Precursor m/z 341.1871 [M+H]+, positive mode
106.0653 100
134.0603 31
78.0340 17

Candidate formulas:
C13H24N8OS (+1.3 ppm), C20H24N2O3 (+3.3 ppm), C16H28F3O2P (+5.7 ppm), C17H28N2O3S (-6.6 ppm); 41 CHNOPSFCl formulas within 10 ppm
Write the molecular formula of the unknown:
C20H24N2O3
Which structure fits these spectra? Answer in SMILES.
COc1cc2c(cc1OC)CCN(C(=O)CCc1ccccn1)CC2
MS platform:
Bruker timsTOF Pro 2
Which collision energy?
60 eV
CCS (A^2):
170.1
